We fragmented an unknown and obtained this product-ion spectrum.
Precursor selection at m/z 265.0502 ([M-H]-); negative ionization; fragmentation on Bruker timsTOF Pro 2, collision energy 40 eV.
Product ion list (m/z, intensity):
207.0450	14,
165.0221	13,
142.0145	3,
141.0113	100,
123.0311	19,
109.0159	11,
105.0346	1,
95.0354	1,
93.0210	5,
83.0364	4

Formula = C11H11ClN4O2
Groups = amide, benzene ring, aryl chloride
Smiles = Cc1cc(OCC(=O)Nc2nnc[nH]2)ccc1Cl
